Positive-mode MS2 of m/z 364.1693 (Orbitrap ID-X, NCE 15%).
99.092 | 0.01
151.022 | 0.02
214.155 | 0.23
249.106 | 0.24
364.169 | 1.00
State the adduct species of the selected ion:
[M+H]+
Anyone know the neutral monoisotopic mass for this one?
363.1617
From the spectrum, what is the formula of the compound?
C18H25N3O3S
Top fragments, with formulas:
249.106 C13H17N2OS+, 214.155 C10H20N3O2+
Identified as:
rac-1-(morpholin-4-yl)-2-{4-[(1R,2R)-2-(thiophen-3-yl)cyclopropanecarbonyl]piperazin-1-yl}ethan-1-one
Translate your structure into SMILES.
C1CN(C(=O)CN2CCN(C(=O)C3CC3c3ccsc3)CC2)CCO1
